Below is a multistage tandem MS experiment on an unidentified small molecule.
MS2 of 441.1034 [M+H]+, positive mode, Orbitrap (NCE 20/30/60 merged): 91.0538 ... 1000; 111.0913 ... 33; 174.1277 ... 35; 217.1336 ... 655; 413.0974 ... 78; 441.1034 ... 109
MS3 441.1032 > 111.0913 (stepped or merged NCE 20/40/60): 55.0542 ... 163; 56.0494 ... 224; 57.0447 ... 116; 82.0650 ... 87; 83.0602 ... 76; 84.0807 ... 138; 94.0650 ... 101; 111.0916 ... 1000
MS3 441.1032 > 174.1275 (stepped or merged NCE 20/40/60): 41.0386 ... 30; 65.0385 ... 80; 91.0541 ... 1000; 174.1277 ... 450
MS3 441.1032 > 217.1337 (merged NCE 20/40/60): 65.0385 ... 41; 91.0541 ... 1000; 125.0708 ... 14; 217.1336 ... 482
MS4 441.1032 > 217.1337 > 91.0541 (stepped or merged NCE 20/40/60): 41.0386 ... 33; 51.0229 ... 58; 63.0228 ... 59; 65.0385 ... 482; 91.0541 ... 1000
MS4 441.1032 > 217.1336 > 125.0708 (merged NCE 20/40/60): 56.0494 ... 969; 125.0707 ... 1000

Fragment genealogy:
C20H22BrN6O+ -(C14H11BrN4O)-> C6H11N2+
C20H22BrN6O+ -(C8H6BrN5O)-> C12H16N+
C20H22BrN6O+ -(C7H5BrN4)-> C13H17N2O+ -(C6H10N2O)-> C7H7+
C20H22BrN6O+ -(C7H5BrN4)-> C13H17N2O+ -(C7H8)-> C6H9N2O+
Which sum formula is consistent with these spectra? C20H21BrN6O
Canonical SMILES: O=C(NC1CCN(Cc2ccccc2)CC1)c1nnn(-c2ccc(Br)cc2)n1
